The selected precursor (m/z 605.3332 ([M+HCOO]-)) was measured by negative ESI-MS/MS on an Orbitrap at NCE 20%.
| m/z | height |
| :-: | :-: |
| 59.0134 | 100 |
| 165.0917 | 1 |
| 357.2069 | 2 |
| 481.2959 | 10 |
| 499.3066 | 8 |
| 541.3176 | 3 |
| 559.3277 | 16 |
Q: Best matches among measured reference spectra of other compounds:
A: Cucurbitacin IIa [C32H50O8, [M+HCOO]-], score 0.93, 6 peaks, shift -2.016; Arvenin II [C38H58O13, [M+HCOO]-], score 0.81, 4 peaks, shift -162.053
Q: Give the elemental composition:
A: C32H48O8
Q: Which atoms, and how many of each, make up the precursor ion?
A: C33H49O10-
Q: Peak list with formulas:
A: 559.3277 C32H47O8-; 481.2959 C30H41O5-; 59.0134 C2H3O2-
Q: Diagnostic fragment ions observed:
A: 59.0134 = acetate or sugar cross-ring ion
Q: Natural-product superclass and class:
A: Terpenoids > Triterpenoids
Q: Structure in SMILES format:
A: CC(=O)OC(C)(C)CCC(=O)C(C)(O)C1C(O)CC2(C)C3CC=C4C(CC(O)C(=O)C4(C)C)C3(C)C(=O)CC12C
Q: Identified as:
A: Dihydrocucurbitacin b
Q: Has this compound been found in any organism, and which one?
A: Bryonia alba, Wilbrandia ebracteata and others
